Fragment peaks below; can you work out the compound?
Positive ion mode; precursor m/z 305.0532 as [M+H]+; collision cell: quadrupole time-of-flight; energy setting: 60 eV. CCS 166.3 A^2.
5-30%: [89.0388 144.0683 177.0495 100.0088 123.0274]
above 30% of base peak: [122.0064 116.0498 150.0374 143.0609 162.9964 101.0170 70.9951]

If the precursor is [M+H]+, then M = 305.0532 - 1.0073 = 304.0459 Da.
formula_candidates=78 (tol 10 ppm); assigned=C13H12N4OS2; error=+2.2 ppm; rdbe=10
Which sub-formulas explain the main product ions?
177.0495 C9H9N2S+, loss of C4H4N2OS
162.9964 C7H3N2OS+, loss of C6H10N2S
150.0374 C8H8NS+, loss of C5H5N3OS
122.0064 C6H4NS+, loss of C7H9N3OS
101.0170 C3H5N2S+, loss of C10H8N2OS
Substructures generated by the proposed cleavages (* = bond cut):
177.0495 *Nc1sc2c(c1C#N)CCCC2
150.0374 *Nc1sc2c(c1*)CCCC2
101.0170 *c1snnc1C
Candidate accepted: Cc1nnsc1C(=O)Nc1sc2c(c1C#N)CCCC2, C13H12N4OS2.
